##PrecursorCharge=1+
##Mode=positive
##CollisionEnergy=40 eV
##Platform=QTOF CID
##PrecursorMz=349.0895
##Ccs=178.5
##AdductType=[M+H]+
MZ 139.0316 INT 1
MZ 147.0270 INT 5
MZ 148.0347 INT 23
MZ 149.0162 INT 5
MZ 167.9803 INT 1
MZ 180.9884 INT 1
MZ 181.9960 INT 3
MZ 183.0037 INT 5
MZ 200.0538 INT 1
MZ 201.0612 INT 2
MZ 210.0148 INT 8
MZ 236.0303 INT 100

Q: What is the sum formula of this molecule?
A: C16H17ClN4OS
Q: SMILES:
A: Cc1nc(CNC(C)c2nc(-c3ccc(Cl)cc3)c(C)s2)no1
